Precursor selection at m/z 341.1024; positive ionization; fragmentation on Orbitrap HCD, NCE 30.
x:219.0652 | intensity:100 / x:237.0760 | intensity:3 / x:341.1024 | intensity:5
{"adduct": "[M+H]+", "formula": "C19H16O6", "fragments": "219.0652 C12H11O4+", "class": "Phenylpropanoids and polyketides > Homoisoflavonoids", "np_class": "Polyketides / Chromanes / Chromones", "groups": "phenol; benzene ring", "smiles": "Cc1c(O)c(C)c2occ(Cc3ccc4c(c3)OCO4)c(=O)c2c1O", "name": "Methylophiopogonone A", "main_family": "Asparagaceae"}
